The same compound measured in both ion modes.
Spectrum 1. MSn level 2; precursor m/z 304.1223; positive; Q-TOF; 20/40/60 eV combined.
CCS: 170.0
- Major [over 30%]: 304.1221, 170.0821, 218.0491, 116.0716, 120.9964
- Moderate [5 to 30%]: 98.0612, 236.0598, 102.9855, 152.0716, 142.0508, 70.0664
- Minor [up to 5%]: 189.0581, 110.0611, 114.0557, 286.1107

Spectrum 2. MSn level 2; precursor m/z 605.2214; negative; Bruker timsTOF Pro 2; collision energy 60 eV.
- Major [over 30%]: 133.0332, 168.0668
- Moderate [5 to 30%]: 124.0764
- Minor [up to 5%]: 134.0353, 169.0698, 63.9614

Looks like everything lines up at 303.1150 from 304.1223 as [M+H]+; 303.1143 from 605.2214 as [2M-H]- neutral.
formula: C13H21NO5S
fragments: from the [2M-H]- precursor, 168.0668 C8H10NO3-, 133.0332 C5H9O2S-, 124.0764 C7H10NO-
smiles: O=C(O)C1CCN(C(=O)CCS(=O)(=O)C2CCCC2)C1
